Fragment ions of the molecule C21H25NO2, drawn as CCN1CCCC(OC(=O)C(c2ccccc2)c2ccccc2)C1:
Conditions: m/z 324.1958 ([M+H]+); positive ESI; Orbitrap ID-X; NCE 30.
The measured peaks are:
strong (>30%): 112.112 167.086
medium (5-30%): 84.081 130.123 324.196
